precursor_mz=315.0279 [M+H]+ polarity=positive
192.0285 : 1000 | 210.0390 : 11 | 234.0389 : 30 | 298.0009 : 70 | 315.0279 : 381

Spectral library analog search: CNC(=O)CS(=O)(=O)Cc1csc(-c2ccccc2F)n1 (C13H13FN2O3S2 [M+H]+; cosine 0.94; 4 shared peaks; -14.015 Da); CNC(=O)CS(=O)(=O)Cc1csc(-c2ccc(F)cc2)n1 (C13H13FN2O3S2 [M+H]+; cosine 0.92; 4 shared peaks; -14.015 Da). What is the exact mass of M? 314.0195. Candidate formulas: C9H10ClF3N4OS (-3.1 ppm), C12H11FN2O3S2 (+3.5 ppm), C15H10N2O2S2 (+7.2 ppm), C14H7ClF4N2 (-8.8 ppm); 98 CHNOPSFCl formulas within 10 ppm. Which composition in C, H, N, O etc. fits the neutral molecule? C12H11FN2O3S2. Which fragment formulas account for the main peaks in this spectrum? 298.0009 C12H9FNO3S2+, 192.0285 C10H7FNS+. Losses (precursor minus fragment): H3N (ammonia) to 298.0009. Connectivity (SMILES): NC(=O)CS(=O)(=O)Cc1csc(-c2ccc(F)cc2)n1. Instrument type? Bruker timsTOF Pro 2. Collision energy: 20 eV. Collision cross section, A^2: 163.4.
